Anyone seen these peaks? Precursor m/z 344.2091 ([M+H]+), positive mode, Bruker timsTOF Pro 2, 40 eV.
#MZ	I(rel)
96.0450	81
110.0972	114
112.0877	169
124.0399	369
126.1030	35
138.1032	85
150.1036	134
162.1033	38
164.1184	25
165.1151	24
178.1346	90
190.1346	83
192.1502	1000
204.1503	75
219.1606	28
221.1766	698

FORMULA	C18H25N5O2
GROUPS	amide; pyrrolidine
SMILES	C1CC1C1CN(C(=O)Cc2cc(C)on2)CC1c1nc(C(C)C)n[nH]1
